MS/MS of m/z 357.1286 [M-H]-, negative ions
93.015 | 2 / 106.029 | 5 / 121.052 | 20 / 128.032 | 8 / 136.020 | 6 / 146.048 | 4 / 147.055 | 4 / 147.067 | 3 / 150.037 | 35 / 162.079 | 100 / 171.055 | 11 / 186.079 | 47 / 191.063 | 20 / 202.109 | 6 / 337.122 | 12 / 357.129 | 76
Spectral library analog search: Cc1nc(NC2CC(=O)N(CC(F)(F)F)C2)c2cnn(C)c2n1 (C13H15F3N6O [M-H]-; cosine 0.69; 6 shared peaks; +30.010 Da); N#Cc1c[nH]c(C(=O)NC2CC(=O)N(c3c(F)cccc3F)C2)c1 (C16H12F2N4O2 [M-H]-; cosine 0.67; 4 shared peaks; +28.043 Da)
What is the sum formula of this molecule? C17H16F2N6O
Annotate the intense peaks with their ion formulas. 337.122 C17H14FN6O-; 191.063 C10H8FN2O-; 186.079 C9H8N5-; 162.079 C7H8N5-; 150.037 C8H5FNO-
So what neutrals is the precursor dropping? FH (hydrogen fluoride) to 337.122
Which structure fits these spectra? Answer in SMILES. c12cnn(C)c1nc(C)nc2NC1CC(=O)N(c2c(F)cccc2F)C1
Compound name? 1-(2,6-difluorophenyl)-4-({1,6-dimethyl-1H-pyrazolo[3,4-d]pyrimidin-4-yl}amino)pyrrolidin-2-one
Which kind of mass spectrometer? Bruker timsTOF Pro 2
Collision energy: 20/40/60 eV combined
CCS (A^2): 188.6
